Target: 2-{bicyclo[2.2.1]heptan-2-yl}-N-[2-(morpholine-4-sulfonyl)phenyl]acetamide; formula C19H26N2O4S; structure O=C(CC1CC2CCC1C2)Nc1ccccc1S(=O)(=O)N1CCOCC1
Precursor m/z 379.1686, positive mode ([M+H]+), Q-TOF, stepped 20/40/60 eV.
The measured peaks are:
(294.100 74),(292.101 999),(243.080 207),(156.011 98),(137.096 169),(109.102 676),(108.045 49),(95.086 448),(92.050 126),(88.076 311),(81.070 35),(67.055 249)
